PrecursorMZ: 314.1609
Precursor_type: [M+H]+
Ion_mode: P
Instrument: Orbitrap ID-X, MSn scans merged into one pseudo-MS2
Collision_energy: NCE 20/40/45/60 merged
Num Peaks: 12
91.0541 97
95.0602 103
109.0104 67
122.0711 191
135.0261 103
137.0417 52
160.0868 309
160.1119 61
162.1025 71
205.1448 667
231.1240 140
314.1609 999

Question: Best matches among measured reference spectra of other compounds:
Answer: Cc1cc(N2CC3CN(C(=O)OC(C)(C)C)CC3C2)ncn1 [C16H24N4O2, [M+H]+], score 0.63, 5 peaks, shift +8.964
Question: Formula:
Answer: C16H19N5O2
Question: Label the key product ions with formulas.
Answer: 205.1448 C11H17N4+; 160.0868 C9H10N3+; 122.0711 C6H8N3+
Question: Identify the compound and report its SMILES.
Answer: Cc1ccc(N2CC3CN(C(=O)c4cc(C)on4)CC3C2)nn1
